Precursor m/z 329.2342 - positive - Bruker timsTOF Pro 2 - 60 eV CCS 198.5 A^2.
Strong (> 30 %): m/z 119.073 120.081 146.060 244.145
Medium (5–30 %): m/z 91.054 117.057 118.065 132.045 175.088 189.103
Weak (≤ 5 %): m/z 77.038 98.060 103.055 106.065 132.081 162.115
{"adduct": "[M+H]+", "formula": "C19H28N4O", "fragments": "244.145 C14H18N3O+; 189.103 C11H13N2O+; 146.060 C9H8NO+; 132.045 C8H6NO+; 120.081 C8H10N+; 119.073 C8H9N+; 118.065 C8H8N+; 117.057 C8H7N+", "rdbe": "8", "smiles": "CC(C)N1CCN(c2ccc(C(=O)NCC(C)(C)C#N)cc2)CC1"}
